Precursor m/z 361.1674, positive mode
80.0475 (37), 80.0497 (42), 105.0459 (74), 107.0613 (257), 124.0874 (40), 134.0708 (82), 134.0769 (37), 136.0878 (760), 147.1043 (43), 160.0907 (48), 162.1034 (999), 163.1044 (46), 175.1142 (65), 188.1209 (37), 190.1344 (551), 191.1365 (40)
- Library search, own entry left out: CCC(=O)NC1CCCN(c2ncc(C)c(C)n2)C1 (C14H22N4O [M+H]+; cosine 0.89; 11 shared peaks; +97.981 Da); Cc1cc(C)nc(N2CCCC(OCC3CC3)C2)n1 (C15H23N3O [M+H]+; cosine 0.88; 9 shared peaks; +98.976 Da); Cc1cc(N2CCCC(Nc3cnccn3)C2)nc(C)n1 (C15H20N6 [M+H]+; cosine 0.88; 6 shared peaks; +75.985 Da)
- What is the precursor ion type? [M+Na]+
- Which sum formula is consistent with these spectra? C16H26N4O2S
- What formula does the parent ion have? C16H26N4NaO2S+
- Which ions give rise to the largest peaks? 190.1344 C11H16N3+, 162.1034 C9H12N3+, 136.0878 C7H10N3+, 134.0708 C7H8N3+, 107.0613 C6H7N2+
- Enter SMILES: Cc1cnc(N2CCCC(S(=O)(=O)NC3CCCC3)C2)nc1C
- Which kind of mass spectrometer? Bruker timsTOF Pro 2
- Collision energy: 60 eV
- CCS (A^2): 188.1
